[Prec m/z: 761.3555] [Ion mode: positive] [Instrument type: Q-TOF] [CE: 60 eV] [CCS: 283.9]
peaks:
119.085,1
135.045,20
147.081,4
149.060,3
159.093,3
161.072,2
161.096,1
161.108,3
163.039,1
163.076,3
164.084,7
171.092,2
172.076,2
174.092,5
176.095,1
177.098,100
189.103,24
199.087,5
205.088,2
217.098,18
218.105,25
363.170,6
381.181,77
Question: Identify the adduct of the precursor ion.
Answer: [2M+H]+
Question: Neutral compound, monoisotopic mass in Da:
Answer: 380.1736
Question: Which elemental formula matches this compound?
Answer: C22H24N2O4
Question: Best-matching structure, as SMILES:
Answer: c12ccc(NC(=O)COc3cccc4c3OC(C)(C)C4)cc1CCCC(=O)N2
